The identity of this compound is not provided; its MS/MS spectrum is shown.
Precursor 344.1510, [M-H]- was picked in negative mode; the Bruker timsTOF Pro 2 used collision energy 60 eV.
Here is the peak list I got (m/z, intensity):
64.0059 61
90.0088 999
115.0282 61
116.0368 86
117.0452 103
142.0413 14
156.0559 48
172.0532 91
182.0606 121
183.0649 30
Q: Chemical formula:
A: C20H19N5O
Q: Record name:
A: 4-(5-amino-4-cyano-1H-pyrazol-1-yl)-N-(2-phenylpropyl)benzamide
Q: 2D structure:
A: CC(CNC(=O)c1ccc(-n2ncc(C#N)c2N)cc1)c1ccccc1
